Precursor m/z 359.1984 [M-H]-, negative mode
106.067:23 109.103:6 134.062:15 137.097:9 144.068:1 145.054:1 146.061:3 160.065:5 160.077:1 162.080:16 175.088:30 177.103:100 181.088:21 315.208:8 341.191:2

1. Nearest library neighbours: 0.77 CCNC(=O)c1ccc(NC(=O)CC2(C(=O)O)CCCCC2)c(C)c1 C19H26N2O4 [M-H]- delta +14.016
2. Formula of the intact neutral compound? C20H28N2O4
3. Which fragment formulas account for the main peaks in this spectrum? 177.103 C10H13N2O-; 175.088 C10H11N2O-; 106.067 C7H8N-
4. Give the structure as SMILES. Cc1ccc(NC(=O)CC2(C(=O)O)CCCCCC2)c(C(=O)N(C)C)c1
5. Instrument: Bruker timsTOF Pro 2
6. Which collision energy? 40 eV
7. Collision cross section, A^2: 190.0
